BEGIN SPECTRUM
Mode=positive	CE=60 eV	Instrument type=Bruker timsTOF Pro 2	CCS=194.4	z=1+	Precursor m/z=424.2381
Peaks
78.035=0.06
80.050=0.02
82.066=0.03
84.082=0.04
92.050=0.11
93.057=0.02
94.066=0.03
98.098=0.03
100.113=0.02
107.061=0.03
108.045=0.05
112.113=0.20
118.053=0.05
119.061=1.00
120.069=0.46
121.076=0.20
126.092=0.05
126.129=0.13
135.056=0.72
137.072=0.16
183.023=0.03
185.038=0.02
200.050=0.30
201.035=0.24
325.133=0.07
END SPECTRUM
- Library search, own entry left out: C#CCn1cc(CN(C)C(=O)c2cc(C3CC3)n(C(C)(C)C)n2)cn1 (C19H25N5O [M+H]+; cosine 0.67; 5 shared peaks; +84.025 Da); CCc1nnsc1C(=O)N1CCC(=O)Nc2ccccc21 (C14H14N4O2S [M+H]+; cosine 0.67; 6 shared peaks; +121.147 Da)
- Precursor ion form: [M+H]+
- exact_mass_neutral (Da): 423.2304
- Which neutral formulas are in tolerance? C20H33N5O3S (+1.0 ppm), C19H35ClFN3O4 (+1.9 ppm), C19H37NO7S (+4.1 ppm), C14H33ClF3N7O2 (-6.6 ppm); 69 CHNOPSFCl formulas within 10 ppm
- Elemental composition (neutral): C20H33N5O3S
- Peak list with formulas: 121.076 C7H9N2+; 120.069 C7H8N2+; 119.061 C7H7N2+
- What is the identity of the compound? N-[2-(1-methyl-5-oxopyrrolidin-3-yl)ethyl]-6-{[2-(4-methylpiperidin-1-yl)ethyl]amino}pyridine-3-sulfonamide
- Top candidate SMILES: CC1CCN(CCNc2ccc(S(=O)(=O)NCCC3CC(=O)N(C)C3)cn2)CC1
